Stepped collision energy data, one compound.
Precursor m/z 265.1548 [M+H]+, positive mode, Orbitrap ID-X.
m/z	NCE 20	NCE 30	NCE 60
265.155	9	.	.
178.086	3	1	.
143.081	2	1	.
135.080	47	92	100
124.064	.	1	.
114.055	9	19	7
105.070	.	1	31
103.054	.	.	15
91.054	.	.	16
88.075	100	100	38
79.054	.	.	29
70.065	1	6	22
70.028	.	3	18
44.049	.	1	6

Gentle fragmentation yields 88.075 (C4H10NO+) as the main ion, while stronger fragmentation makes 135.080 (C9H11O+) the main ion.
Fragments	135.080 C9H11O+; 114.055 C5H8NO2+; 105.070 C8H9+; 103.054 C8H7+; 91.054 C7H7+; 88.075 C4H10NO+; 79.054 C6H7+; 70.065 C4H8N+
Formula	C14H20N2O3
Smiles	COc1cc(C)cc(CNC(=O)N2CCOCC2)c1
Name	N-[(3-methoxy-5-methylphenyl)methyl]morpholine-4-carboxamide
